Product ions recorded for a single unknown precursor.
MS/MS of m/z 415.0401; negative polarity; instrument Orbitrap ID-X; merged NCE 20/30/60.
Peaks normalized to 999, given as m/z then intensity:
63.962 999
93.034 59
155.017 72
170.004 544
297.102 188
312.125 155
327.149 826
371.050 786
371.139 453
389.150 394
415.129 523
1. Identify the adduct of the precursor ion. [M-H]-
2. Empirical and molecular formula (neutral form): C21H17ClO5S
3. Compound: FAA1 agonist-1
4. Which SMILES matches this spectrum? O=C(O)CS(=O)(=O)c1ccc(OCc2cccc(-c3ccccc3Cl)c2)cc1
